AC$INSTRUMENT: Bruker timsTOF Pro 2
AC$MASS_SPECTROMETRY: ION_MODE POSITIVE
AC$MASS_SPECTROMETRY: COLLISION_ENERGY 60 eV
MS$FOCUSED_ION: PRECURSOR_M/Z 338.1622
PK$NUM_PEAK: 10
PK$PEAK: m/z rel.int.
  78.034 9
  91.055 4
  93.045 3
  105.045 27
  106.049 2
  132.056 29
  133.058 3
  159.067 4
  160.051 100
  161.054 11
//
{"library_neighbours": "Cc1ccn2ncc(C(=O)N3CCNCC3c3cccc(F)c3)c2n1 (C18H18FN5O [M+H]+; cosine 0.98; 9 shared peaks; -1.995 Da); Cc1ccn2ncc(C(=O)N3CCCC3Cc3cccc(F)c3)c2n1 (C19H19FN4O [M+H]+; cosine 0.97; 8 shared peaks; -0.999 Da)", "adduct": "[M+H]+", "formula": "C18H19N5O2", "fragments": "160.051 C8H6N3O+; 159.067 C8H7N4+; 132.056 C7H6N3+", "smiles": "Cc1ccn2ncc(C(=O)NCCNC(=O)Cc3ccccc3)c2n1"}
